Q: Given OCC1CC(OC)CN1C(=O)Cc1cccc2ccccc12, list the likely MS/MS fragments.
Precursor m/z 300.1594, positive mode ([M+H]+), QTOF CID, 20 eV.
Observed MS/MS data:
82.0663:26[C5H8N+] 100.0767:93[C5H10NO+] 114.0922:124[C6H12NO+] 132.1027:999[C6H14NO2+] 141.0708:190[C11H9+] 282.1500:38[C18H20NO2+] 300.1605:689[C18H22NO3+]
CCS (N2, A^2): 168.9
